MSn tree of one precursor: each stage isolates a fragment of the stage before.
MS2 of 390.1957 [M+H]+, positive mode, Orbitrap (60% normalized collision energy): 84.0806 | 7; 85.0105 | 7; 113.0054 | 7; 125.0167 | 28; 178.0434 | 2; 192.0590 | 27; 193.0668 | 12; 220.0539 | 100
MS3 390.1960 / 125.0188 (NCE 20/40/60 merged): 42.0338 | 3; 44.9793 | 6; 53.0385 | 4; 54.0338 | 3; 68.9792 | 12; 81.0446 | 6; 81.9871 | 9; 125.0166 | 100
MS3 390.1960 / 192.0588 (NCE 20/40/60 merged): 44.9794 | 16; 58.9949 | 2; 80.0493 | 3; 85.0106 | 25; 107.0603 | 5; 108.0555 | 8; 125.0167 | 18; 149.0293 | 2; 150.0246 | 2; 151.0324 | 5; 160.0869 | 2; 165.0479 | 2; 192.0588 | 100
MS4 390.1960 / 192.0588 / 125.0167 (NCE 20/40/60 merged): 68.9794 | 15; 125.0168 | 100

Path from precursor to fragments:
C19H28N5O2S+, minus C10H18N2O2 gives C9H10N3S+, minus C4H5N gives C5H5N2S+
formula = C19H27N5O2S
smiles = C1(N2CCOCC2)CCN(C(=O)Cc2sc(-c3ccn(C)n3)nc2C)CC1
